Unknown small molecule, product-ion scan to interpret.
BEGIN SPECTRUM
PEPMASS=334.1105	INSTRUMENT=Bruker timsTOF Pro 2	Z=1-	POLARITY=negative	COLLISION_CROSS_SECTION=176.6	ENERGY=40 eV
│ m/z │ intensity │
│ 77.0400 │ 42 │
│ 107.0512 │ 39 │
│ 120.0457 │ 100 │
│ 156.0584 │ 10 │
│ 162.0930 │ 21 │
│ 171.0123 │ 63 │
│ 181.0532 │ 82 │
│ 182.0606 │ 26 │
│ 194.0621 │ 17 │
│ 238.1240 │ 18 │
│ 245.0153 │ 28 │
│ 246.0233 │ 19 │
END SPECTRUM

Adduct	[M-H]-
Formula	C17H21NO4S
Smiles	CC(C)CN(c1cccc(O)c1)S(=O)(=O)c1ccccc1OC
